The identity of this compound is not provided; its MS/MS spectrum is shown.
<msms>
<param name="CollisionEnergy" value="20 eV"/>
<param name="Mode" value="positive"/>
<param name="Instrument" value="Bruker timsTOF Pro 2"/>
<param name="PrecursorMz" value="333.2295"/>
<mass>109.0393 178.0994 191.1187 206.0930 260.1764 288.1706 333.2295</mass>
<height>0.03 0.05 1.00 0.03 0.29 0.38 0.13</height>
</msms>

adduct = [M+H]+
neutral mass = 332.2212
fragments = 288.1706 C16H22N3O2+, 260.1764 C15H22N3O+, 191.1187 C11H15N2O+
formula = C18H28N4O2
rdbe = 7
smiles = Cc1c(C(=O)N2CCCC2C(=O)N(C)C)cnn1C1CCCCC1
